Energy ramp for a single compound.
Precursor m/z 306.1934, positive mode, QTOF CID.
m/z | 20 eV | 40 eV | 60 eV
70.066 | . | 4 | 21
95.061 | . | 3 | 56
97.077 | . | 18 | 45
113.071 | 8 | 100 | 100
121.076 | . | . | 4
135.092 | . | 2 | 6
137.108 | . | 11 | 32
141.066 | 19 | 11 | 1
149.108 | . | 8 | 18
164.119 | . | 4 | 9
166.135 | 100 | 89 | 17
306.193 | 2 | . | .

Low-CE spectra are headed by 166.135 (C9H16N3+); high-CE spectra are headed by 113.071 (C5H9N2O+).
1. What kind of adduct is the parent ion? [M+H]+
2. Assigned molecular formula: C15H23N5O2
3. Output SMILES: Cc1cc(C2CCCN(C(=O)CN3CCCNC3=O)C2)[nH]n1
